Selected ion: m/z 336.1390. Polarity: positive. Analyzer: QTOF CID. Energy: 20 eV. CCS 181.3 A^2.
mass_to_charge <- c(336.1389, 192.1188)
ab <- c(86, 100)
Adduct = [M+H]+
Candidate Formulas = C11H16F3N7O2 (-0.1 ppm), C16H19ClFN5 (+1.3 ppm), C21H18FNO2 (-1.3 ppm); 57 CHNOPSFCl formulas within 10 ppm
Formula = C16H19ClFN5
Precursor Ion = C16H20ClFN5+
Groups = aniline nitrogen, benzene ring, piperidine, pyrimidine, aryl fluoride, aryl chloride
Smiles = Cc1cc(F)ccc1N1CCCC(Nc2ncnc(N)c2Cl)C1
Name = 5-chloro-N4-[1-(4-fluoro-2-methylphenyl)piperidin-3-yl]pyrimidine-4,6-diamine
